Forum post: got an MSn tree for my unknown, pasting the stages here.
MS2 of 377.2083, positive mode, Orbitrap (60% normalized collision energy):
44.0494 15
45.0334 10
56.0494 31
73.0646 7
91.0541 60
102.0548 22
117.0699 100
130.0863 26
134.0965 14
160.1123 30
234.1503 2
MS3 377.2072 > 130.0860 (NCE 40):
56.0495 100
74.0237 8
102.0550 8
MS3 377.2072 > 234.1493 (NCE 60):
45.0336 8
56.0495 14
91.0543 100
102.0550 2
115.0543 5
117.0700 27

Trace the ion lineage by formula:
C20H29N2O5+ -(C14H17NO3)-> C6H12NO2+
C20H29N2O5+ -(C6H9NO3)-> C14H20NO2+
{"adduct": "[M+H]+", "formula": "C20H28N2O5", "smiles": "CCOC(=O)C(CCc1ccccc1)NC(C)C(=O)N1CCCC1C(=O)O", "name": "enalapril"}
